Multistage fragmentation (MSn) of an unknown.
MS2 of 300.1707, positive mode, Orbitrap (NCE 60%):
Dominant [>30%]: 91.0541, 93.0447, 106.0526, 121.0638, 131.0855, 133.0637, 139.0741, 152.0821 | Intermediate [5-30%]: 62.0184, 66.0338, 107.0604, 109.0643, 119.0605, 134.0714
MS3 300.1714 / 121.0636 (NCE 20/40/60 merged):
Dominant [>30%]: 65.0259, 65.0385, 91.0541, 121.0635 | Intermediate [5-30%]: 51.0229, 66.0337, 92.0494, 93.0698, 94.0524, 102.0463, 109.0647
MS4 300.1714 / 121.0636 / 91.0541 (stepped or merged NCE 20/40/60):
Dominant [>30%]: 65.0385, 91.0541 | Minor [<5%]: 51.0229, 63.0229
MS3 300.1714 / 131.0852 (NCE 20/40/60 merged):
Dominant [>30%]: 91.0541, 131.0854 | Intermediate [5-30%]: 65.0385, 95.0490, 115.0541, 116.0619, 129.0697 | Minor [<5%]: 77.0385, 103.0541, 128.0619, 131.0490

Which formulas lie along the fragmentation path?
C17H22N3O2+, minus C11H15O2 gives C6H7N3+
C17H22N3O2+, minus C7H11N3O2 gives C10H11+
Adduct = [M+H]+
Formula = C17H21N3O2
Smiles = COCc1cc(N2CCC(c3ccccc3OC)C2)ncn1
